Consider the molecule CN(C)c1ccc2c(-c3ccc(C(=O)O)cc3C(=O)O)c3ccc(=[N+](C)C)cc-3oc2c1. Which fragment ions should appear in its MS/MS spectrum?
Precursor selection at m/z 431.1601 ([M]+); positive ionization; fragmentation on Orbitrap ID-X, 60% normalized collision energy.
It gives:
(371.140 4.4) [C23H19N2O3+]  (387.111 11.3) [C23H17NO5+]  (387.171 4.2) [C24H23N2O3+]  (388.118 4.4) [C23H18NO5+]  (415.130 100.0) [C24H19N2O5+]  (416.136 4.7) [C24H20N2O5+]  (431.161 76.8) [C25H23N2O5+]
